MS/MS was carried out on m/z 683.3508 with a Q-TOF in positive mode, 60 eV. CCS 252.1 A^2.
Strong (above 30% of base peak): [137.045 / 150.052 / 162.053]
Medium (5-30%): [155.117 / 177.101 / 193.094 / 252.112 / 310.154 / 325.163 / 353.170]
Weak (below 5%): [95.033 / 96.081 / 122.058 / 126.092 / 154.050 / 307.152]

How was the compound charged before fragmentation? [2M+Na]+
Q: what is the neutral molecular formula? C16H22N6O2
Main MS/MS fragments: 353.170 C16H22N6NaO2+; 177.101 C8H14N2NaO+; 162.053 C7H9NNaO2+; 155.117 C8H15N2O+; 150.052 C6H9NNaO2+
Proposed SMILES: CNC(=O)CC1(O)CCCN(c2nnnn2-c2ccc(C)cc2)C1
State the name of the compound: 2-{3-hydroxy-1-[1-(4-methylphenyl)-1H-1,2,3,4-tetrazol-5-yl]piperidin-3-yl}-N-methylacetamide
